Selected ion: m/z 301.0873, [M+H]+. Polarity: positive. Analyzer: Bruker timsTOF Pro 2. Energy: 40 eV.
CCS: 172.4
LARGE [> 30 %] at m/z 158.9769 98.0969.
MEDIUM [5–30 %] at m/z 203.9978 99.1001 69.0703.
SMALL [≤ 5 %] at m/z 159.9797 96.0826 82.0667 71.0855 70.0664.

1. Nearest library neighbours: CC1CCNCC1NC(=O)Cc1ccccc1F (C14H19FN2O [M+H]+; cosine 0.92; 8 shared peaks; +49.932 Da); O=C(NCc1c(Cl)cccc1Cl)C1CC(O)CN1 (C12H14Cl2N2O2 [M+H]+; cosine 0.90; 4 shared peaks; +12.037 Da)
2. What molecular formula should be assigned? C14H18Cl2N2O
3. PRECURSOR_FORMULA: C14H19Cl2N2O+
4. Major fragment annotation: 203.9978 C8H8Cl2NO+, 158.9769 C7H5Cl2+, 98.0969 C6H12N+, 71.0855 C5H11+, 69.0703 C5H9+
5. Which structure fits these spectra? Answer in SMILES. CC1(NC(=O)Cc2cc(Cl)cc(Cl)c2)CCNCC1
